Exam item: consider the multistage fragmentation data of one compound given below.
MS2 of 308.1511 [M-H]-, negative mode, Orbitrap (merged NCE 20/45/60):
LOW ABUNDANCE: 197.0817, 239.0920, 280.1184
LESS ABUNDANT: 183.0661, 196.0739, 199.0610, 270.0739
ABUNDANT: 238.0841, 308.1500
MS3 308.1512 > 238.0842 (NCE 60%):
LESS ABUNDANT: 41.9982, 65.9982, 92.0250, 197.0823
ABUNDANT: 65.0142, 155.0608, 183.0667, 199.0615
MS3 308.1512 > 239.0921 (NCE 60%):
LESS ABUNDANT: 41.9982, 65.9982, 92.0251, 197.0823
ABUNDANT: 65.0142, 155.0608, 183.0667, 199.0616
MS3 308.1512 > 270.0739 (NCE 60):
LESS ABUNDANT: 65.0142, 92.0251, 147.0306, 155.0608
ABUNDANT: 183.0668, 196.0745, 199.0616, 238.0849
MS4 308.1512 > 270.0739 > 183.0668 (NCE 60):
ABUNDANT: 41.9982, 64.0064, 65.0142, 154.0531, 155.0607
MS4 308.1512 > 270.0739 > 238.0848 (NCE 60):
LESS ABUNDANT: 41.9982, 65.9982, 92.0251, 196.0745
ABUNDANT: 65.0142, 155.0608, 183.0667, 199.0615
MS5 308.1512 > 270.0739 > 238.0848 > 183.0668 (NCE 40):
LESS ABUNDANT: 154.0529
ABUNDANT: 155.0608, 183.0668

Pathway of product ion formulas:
C17H18N5O- -(C4H8N)-> C13H10N4O-
C17H18N5O- -(C4H7N)-> C13H11N4O-
FORMULA: C17H19N5O
SMILES: Cc1cccc(-c2nc3nc(CN4CCCC4)cc(=O)n3[nH]2)c1
NAME: 2-(3-METHYLPHENYL)-5-[(PYRROLIDIN-1-YL)METHYL]-4H,7H-[1,2,4]TRIAZOLO[1,5-A]PYRIMIDIN-7-ONE
